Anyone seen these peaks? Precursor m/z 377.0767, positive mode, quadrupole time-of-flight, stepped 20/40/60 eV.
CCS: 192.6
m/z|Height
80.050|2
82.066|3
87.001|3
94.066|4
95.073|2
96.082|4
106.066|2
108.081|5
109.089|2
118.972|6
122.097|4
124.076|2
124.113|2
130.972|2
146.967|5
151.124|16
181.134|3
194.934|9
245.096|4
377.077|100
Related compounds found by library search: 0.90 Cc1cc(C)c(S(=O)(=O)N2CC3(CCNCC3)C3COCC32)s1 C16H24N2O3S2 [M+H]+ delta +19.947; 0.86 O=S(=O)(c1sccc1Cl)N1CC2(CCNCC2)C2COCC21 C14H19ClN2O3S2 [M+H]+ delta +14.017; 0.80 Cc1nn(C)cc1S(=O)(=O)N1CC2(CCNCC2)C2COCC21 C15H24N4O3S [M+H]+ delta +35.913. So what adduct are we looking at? [M+H]+. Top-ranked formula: C15H21ClN2O3S2. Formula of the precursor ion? C15H22ClN2O3S2+. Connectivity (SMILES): Cc1cc(S(=O)(=O)N2CC3(CCNCC3)C3COCC32)sc1Cl.
